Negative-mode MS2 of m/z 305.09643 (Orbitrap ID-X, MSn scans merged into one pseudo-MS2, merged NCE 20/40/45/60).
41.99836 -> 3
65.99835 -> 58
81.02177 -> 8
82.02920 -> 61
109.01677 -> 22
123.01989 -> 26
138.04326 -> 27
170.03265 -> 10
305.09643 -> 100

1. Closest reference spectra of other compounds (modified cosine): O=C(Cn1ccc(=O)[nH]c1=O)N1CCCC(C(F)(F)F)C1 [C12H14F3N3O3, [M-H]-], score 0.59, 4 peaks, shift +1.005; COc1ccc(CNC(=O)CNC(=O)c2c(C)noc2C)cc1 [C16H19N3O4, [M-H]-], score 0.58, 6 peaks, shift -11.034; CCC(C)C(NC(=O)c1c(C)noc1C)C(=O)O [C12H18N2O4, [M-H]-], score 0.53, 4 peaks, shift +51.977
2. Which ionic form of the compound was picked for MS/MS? [M-H]-
3. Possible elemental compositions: C15H18N2O3S (-0.3 ppm), C13H12F2N6O (-1.2 ppm), C11H21ClF2O5 (-2.8 ppm), C12H16F2N2O5 (+3.2 ppm); 28 CHNOPSFCl formulas within 5 ppm
4. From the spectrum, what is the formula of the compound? C15H18N2O3S
5. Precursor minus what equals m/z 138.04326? C9H11OS
6. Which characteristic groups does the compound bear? amide, thiophene
7. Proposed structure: Cc1oncc1C(=O)NCC1(c2cccs2)CCOCC1
